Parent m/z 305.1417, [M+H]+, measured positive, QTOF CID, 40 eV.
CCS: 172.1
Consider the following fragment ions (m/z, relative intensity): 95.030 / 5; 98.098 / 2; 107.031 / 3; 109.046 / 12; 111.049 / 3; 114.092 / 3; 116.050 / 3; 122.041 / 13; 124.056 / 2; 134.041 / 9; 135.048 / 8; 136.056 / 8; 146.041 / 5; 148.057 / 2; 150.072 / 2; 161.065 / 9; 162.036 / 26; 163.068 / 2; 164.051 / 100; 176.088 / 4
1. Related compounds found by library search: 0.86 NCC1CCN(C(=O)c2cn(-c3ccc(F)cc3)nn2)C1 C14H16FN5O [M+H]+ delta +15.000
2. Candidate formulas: C9H23Cl2FN6 (-0.3 ppm), C15H17FN4O2 (+2.9 ppm), C12H21ClF4N2 (+4.9 ppm), C8H14F2N10O (+7.9 ppm); 34 CHNOPSFCl formulas within 10 ppm
3. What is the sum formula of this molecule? C15H17FN4O2
4. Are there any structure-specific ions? 109.046 = fluorobenzyl
5. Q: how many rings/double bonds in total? 9
6. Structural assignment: CC1CN(C(=O)c2cn(-c3ccc(F)cc3)nn2)CC(C)O1
